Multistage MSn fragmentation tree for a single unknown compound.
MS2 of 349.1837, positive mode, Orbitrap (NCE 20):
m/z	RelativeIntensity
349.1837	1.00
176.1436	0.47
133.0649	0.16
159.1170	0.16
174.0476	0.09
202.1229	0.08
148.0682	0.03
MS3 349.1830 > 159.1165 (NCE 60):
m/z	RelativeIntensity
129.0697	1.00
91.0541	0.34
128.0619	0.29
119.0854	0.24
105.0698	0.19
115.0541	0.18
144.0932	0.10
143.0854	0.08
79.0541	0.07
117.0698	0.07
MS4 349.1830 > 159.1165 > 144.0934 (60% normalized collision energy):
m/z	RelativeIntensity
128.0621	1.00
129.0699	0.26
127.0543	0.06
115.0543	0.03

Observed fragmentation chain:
C18H23F2N4O+ -(C6H8F2N4O)-> C12H15+ -(CH3)-> C11H12+
ADDUCT: [M+H]+
FORMULA: C18H22F2N4O
SMILES: Cc1cc(C)cc(C2CCN(C(=O)Nc3cnn(CC(F)F)c3)C2)c1
